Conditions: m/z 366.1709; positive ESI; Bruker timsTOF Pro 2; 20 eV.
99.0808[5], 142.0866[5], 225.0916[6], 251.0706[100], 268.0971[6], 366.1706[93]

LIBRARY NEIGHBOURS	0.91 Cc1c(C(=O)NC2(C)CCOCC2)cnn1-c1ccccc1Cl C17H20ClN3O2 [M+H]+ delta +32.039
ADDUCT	[M+H]+
CANDIDATE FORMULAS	C22H23NO4 (+2.5 ppm), C20H25F2NOS (+3.1 ppm), C15H25F6NS (+6.7 ppm), C15H28NO7P (+9.0 ppm); 63 CHNOPSFCl formulas within 10 ppm
FORMULA	C22H23NO4
SMILES	COc1ccc2c(-c3ccccc3)c(C(=O)NC(C)C3CCCO3)oc2c1
